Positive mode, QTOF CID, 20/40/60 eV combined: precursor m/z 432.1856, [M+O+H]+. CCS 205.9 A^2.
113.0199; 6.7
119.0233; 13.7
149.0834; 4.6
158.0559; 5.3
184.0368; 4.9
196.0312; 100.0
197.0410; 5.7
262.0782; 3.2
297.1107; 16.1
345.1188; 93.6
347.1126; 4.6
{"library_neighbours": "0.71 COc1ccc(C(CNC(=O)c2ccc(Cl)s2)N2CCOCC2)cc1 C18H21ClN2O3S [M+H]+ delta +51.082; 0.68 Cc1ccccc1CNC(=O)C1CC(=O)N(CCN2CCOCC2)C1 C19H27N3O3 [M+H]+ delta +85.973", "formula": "C21H23F2N5O2", "fragments": "345.1188 C17H15F2N4O2+, 196.0312 C8H4F2N3O+", "smiles": "COc1cccc(C(CNC(=O)c2ccc3nnc(C(F)F)n3c2)N2CCCC2)c1"}
